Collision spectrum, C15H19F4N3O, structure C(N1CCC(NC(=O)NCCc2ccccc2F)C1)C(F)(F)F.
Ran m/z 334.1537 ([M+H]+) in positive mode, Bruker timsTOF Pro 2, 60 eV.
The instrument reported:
INTENSE: 110.0218 [C3H3F3N+] 152.0691 [C6H9F3N+]. MODERATE: 77.0393 83.0107 [C2H2F3+] 103.0550 112.0375 [C3H5F3N+] 123.0612 150.0536 [C6H7F3N+]. FAINT: 80.0502 92.0309 [C3H4F2N+].
